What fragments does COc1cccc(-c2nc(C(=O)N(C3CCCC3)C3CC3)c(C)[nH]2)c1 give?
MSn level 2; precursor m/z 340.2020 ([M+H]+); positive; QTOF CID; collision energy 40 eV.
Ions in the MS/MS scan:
strong (>30%): 215.082 [C12H11N2O2+]
medium (5-30%): 160.076 200.059 [C11H8N2O2+]
weak (<5%): 126.128 [C8H16N+] 174.056 187.088 [C11H11N2O+] 233.093
CCS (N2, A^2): 188.3
